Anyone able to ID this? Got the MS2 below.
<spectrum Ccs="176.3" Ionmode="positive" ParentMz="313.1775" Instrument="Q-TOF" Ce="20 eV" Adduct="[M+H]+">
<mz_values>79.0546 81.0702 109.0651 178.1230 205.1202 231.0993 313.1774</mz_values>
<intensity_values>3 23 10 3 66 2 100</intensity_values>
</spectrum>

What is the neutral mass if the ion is [M+H]+? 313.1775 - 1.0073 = 312.1702 Da.
Formula: C16H20N6O, +1.2 ppm, RDBE 10 (one of 30 candidates at 10 ppm).
MS2 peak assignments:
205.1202 C9H13N6+, loss of C7H8O
178.1230 C11H16NO+, loss of C5H5N5
109.0651 C7H9O+, loss of C9H12N6
81.0702 C6H9+, loss of C10H12N6O
79.0546 C6H7+, loss of C10H14N6O
All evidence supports C16H20N6O with the connectivity O=C(C1CC1C1CC1)N1CCN(c2cncc3ncnn23)CC1.
